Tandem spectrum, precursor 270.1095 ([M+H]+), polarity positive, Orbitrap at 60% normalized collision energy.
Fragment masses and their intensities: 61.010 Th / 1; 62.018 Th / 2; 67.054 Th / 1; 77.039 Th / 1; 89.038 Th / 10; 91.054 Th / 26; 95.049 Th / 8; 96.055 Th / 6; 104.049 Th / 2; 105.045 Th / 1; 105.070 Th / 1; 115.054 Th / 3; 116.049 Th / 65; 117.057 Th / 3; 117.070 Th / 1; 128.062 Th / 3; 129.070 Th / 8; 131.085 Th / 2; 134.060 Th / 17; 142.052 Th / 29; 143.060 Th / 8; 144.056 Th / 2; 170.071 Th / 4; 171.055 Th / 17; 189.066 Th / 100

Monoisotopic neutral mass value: 269.1025
Precursor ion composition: C12H12N7O+
Exercise: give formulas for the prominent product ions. 171.055 C10H7N2O+; 143.060 C9H7N2+; 142.052 C9H6N2+
Peak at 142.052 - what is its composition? C9H6N2+
Seeing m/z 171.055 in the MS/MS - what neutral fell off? C2H5N5
What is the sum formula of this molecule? C12H11N7O
Sum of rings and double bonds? 11
Contained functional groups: amide, benzene ring, pyrazole
Tentative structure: O=C(NCc1nn[nH]n1)c1ccn(-c2ccccc2)n1
